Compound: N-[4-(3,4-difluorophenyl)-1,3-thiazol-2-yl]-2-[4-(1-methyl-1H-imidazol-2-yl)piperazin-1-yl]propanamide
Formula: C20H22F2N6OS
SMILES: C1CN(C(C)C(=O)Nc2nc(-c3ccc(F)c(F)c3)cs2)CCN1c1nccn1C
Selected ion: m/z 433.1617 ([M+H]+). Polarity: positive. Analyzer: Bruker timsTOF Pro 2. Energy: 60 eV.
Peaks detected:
79.055 3
81.058 2
83.061 3 C4H7N2+
94.066 5
96.081 22 C6H10N+
98.072 29 C4H8N3+
110.072 5
122.072 6
124.087 100 C6H10N3+
150.103 17
193.145 4 C10H17N4+
CCS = 205.9
